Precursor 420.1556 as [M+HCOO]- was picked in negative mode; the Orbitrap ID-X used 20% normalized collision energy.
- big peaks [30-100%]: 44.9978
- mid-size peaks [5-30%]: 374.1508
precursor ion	C18H22F4N3O4-
fragments	374.1508 C17H20F4N3O2-
neutral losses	CH2O2 (formic acid from the adduct) to 374.1508
formula	C17H21F4N3O2
rdbe	7
smiles	CC(=O)NCC1CCN(C(=O)NCc2ccc(F)cc2C(F)(F)F)CC1
